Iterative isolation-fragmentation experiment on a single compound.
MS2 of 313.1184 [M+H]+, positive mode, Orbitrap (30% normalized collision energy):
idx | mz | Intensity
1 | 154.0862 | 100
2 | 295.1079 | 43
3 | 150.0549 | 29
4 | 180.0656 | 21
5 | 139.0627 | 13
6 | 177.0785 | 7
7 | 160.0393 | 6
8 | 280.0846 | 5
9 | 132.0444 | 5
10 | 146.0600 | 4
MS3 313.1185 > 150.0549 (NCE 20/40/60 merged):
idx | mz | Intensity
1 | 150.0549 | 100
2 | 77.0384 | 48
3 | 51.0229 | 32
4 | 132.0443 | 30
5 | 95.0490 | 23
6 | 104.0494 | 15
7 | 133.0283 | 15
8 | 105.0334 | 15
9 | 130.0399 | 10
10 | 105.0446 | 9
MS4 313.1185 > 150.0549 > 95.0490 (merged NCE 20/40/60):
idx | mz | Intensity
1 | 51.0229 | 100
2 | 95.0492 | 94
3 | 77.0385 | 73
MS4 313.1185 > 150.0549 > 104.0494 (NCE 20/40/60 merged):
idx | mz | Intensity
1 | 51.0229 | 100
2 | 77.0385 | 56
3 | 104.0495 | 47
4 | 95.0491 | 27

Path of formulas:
C17H17N2O4+ -(C9H9NO2)-> C8H8NO2+ -(C2HNO)-> C6H7O+
C17H17N2O4+ -(C9H9NO2)-> C8H8NO2+ -(CH2O2)-> C7H6N+
Question: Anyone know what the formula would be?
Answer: C17H16N2O4
Question: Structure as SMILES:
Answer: COc1ccc(OC)c(NC(=O)Cc2noc3ccccc23)c1
